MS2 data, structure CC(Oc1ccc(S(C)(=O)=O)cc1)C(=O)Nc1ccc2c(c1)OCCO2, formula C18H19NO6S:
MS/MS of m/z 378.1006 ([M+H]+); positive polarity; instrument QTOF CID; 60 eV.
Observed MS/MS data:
high (above 30% of base peak) at m/z 91.0545 [C7H7+] 95.0368 [C5H5NO+] 122.0604 [C7H8NO+] 136.0510 [C8H8O2+] 150.0548 [C8H8NO2+] 151.0630 [C8H9NO2+] 163.0760 178.0867 [C10H12NO2+].
Ion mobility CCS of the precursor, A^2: 196.9
